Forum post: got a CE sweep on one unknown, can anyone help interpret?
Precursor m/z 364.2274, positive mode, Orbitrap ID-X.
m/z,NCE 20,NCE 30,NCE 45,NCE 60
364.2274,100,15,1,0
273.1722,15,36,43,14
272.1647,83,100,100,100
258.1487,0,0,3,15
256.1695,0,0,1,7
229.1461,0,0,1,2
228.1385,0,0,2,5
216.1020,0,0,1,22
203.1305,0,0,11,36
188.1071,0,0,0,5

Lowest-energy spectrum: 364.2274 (C24H30NO2+) on top. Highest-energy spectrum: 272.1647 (C17H22NO2+) on top.
1. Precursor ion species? [M+H]+
2. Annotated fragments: 273.1722 C17H23NO2+; 272.1647 C17H22NO2+; 258.1487 C16H20NO2+; 216.1020 C13H14NO2+; 203.1305 C13H17NO+
3. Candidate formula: C24H29NO2
4. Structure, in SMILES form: CC1(C)CC(=O)C2=C(C1)NC1=C(C(=O)CC(C)(C)C1)C2Cc1ccccc1
